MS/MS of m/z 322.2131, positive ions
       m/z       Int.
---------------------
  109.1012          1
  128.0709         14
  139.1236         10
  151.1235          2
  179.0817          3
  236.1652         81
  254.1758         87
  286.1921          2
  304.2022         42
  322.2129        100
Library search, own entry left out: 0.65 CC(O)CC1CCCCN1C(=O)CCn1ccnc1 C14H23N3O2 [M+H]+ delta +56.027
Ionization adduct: [M+H]+
Neutral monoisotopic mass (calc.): 321.2052
What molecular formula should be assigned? C17H27N3O3
Structure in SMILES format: OC1(CNC(=O)C2OCCC2Cn2ccnc2)CCCCCC1
Known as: rac-(2R,3R)-N-[(1-hydroxycycloheptyl)methyl]-3-[(1H-imidazol-1-yl)methyl]oxolane-2-carboxamide
Which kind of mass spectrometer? Bruker timsTOF Pro 2
Which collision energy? 20 eV
CCS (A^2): 180.6
